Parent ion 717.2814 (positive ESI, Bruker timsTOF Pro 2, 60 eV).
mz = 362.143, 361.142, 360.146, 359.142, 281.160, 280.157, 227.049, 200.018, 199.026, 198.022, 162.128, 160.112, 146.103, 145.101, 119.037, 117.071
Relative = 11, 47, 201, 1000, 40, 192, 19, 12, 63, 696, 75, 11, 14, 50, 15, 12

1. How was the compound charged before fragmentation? [2M+H]+
2. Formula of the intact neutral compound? C19H22N2O3S
3. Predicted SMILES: C1(c2ccccc2)CCN(C(=O)c2ccc(NS(C)(=O)=O)cc2)C1C
